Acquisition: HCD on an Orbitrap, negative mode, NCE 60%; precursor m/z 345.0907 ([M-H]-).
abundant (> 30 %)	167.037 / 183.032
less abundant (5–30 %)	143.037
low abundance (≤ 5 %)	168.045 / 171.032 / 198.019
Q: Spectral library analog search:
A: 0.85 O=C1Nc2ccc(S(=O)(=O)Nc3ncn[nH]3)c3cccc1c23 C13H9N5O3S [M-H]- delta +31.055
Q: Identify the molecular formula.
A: C17H18N2O4S
Q: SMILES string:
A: CC1CN(S(=O)(=O)c2ccc3c4c(cccc24)C(=O)N3)CC(C)O1
Q: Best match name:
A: 6-[(2,6-dimethylmorpholino)sulfonyl]benzo[cd]indol-2(1H)-one
